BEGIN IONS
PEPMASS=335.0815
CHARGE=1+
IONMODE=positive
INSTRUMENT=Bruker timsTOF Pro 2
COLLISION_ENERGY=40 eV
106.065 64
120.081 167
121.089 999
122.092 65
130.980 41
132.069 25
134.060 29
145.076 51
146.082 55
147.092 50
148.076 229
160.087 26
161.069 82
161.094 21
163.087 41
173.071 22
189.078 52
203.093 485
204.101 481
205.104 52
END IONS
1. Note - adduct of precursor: [M+H]+
2. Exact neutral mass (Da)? 334.0736
3. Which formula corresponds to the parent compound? C14H14N4O4S
4. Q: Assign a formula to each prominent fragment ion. 203.093 C10H11N4O+, 189.078 C9H9N4O+, 130.980 C4H3O3S+, 121.089 C8H11N+, 120.081 C8H10N+, 106.065 C7H8N+
5. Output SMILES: CN(C)c1cccc(-c2nnc(NS(=O)(=O)c3ccoc3)o2)c1
6. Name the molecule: N-{5-[3-(dimethylamino)phenyl]-1,3,4-oxadiazol-2-yl}furan-3-sulfonamide
